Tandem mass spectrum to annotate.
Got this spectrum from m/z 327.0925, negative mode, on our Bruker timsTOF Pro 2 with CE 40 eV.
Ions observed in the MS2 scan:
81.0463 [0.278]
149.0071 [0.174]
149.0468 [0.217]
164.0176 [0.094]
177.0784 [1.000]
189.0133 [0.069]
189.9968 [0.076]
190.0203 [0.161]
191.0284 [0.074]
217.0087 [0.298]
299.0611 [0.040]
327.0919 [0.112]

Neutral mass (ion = [M-H]-): 327.0925 + 1.0073 = 328.0998 Da.
formula_candidates=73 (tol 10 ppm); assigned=C16H16N4O2S; error=+1.2 ppm; rdbe=11
Here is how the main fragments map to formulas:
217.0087 C10H5N2O2S-, loss of C6H10N2
191.0284 C9H7N2OS-, loss of C7H8N2O
190.0203 C9H6N2OS-, loss of C7H9N2O
189.0133 C9H5N2OS-, loss of C7H10N2O
81.0463 C4H5N2-, loss of C12H10N2O2S
Fragment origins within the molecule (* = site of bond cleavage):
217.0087 *C(=O)Nc1nc(-c2cccc(O)c2)cs1
191.0284 *Nc1nc(-c2cccc(O)c2)cs1
190.0203 *Nc1nc(-c2cccc(O)c2)cs1
189.0133 *Nc1nc(-c2cccc(O)c2)cs1
Record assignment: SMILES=CCn1nc(C)cc1C(=O)Nc1nc(-c2cccc(O)c2)cs1; formula=C16H16N4O2S
Alternative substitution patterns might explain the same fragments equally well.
